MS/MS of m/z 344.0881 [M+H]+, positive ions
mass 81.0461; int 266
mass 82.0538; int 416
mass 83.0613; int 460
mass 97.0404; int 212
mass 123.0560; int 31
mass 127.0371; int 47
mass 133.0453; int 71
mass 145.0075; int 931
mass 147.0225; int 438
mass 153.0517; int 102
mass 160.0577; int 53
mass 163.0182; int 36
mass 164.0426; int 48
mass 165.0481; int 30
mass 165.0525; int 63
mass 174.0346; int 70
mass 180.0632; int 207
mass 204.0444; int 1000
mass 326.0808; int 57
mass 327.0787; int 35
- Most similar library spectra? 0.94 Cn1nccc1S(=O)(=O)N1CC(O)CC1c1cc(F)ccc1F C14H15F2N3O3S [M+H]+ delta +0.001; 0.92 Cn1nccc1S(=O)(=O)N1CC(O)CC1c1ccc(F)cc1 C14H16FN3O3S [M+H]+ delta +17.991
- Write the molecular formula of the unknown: C14H15F2N3O3S
- Which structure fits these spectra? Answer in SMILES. Cn1nccc1S(=O)(=O)N1CC(O)CC1c1ccc(F)c(F)c1
- Which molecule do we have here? 5-(3,4-difluorophenyl)-1-[(1-methyl-1H-pyrazol-5-yl)sulfonyl]pyrrolidin-3-ol
- Instrument: Bruker timsTOF Pro 2
- Which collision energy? 40 eV
- CCS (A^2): 167.5
